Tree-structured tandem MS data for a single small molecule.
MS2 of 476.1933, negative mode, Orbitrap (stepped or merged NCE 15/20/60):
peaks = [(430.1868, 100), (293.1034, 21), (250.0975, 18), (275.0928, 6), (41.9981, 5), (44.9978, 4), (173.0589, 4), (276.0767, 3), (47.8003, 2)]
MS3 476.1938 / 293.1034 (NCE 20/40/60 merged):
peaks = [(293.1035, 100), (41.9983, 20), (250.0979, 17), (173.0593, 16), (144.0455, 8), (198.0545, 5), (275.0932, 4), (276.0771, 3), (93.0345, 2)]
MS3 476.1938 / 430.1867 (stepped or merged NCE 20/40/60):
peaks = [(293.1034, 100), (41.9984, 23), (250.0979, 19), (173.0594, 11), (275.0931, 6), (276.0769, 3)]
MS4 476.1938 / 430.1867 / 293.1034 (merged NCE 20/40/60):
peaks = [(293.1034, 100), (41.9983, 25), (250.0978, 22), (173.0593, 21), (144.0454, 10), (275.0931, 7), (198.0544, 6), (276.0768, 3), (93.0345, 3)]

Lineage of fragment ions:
C25H26N5O5-, minus C9H13NO3 gives C16H13N4O2-
C25H26N5O5-, minus CH2O2 gives C24H24N5O3-, minus C8H11NO gives C16H13N4O2-
ADDUCT	[M+HCOO]-
FORMULA	C24H25N5O3
NAME	Btk inhibitor 2
SMILES	C=CC(=O)N1CCCC(n2nc(-c3ccc(Oc4ccccc4)cc3)c(C(N)=O)c2N)C1
